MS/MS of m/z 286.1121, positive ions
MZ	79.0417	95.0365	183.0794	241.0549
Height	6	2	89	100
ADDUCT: [M+H]+
FORMULA: C14H15N5S
PRECURSOR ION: C14H16N5S+
FRAGMENTS: 241.0549 C12H9N4S+; 183.0794 C11H9N3+; 79.0417 C5H5N+
NEUTRAL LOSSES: C2H7N (dimethylamine or ethylamine) to 241.0549
CLASS: Pyridines and derivatives
SMILES: C(=S)(NN=C(c1ccccn1)c1ccccn1)N(C)C
NAME: Dp44mT
INSTRUMENT: Orbitrap ID-X
COLLISION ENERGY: NCE 20%
